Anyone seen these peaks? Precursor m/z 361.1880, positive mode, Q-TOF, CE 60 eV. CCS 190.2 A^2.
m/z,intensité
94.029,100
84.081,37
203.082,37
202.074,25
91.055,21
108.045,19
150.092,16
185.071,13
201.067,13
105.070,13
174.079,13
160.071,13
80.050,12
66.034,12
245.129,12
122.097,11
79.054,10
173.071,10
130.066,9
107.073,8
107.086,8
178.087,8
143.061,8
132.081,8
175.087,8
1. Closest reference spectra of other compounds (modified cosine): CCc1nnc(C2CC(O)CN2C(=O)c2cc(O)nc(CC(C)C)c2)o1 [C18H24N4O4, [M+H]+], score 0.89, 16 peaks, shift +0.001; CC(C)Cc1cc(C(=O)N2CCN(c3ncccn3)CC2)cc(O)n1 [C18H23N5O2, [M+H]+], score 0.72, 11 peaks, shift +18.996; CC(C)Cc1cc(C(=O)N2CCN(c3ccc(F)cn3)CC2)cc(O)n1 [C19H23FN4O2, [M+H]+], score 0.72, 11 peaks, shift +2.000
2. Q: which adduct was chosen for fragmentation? [M+H]+
3. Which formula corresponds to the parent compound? C18H24N4O4
4. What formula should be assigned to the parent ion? C18H25N4O4+
5. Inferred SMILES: COC1CC(c2nnc(C)o2)N(C(=O)c2cc(O)nc(CC(C)C)c2)C1
